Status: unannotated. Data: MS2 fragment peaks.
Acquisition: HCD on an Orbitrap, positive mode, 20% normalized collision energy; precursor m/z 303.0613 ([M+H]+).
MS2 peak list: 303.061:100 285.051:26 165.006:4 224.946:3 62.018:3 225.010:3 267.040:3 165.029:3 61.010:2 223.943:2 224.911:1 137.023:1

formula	C14H10N2O6
name	Olsalazine
smiles	O=C(O)c1cc(N=Nc2ccc(O)c(C(=O)O)c2)ccc1O
